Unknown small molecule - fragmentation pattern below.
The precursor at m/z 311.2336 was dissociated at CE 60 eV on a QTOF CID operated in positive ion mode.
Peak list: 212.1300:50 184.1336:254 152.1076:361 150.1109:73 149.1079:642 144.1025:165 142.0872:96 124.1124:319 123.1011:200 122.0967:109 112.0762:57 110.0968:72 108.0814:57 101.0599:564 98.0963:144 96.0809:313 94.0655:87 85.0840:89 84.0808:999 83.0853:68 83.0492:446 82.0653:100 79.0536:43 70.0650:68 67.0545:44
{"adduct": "[M+H]+", "formula": "C17H30N2O3", "groups": "carboxylic acid, amide, tertiary amine, piperidine", "smiles": "O=C(O)CCCCN1CCCC(C(=O)NC2CCCCC2)C1"}
